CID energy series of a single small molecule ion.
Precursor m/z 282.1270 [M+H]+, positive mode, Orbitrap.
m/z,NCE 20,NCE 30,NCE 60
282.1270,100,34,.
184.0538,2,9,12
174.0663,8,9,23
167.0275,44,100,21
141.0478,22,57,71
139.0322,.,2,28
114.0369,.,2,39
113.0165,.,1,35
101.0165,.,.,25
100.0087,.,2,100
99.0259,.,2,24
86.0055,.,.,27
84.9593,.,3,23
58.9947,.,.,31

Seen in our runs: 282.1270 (C13H20N3O2S+) tops the low-energy scan, 100.0087 (C3H4N2S+) tops the high-energy scan.
Fragmentation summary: 184.0538 C7H10N3OS+; 167.0275 C7H7N2OS+; 141.0478 C6H9N2S+; 139.0322 C6H7N2S+; 113.0165 C4H5N2S+; 101.0165 C3H5N2S+; 100.0087 C3H4N2S+; 86.0055 C3H4NS+
Molecular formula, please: C13H19N3O2S
2D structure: CC(NC(=O)c1cnc(NC2CC2)s1)C1CCOC1
